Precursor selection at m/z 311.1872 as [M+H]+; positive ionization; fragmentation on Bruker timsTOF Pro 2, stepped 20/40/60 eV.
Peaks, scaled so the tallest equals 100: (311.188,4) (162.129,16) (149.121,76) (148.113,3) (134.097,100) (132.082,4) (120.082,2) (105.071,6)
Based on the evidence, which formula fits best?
C18H22N4O
Which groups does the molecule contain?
aniline nitrogen; benzene ring; pyrazole
Suggested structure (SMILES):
c1cc(N(CC)Cc2cc(-c3cnn(C)c3)no2)c(C)cc1C
